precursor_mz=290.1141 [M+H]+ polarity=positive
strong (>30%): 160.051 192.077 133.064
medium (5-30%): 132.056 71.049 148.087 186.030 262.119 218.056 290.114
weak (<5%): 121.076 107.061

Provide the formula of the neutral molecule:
C14H15N3O4
Annotated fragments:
262.119 C13H16N3O3+, 218.056 C10H8N3O3+, 192.077 C9H10N3O2+, 186.030 C9H4N3O2+, 160.051 C8H6N3O+, 148.087 C8H10N3+, 132.056 C7H6N3+, 71.049 C4H7O+
What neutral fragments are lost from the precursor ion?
CO (carbon monoxide) to 262.119
What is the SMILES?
COC(=O)c1cnn2ccc(NC(=O)C3CCCO3)cc12
Q: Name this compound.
methyl 5-[(2R)-oxolane-2-amido]pyrazolo[1,5-a]pyridine-3-carboxylate
MS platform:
Bruker timsTOF Pro 2
Energy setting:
40 eV
Collision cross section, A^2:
169.8
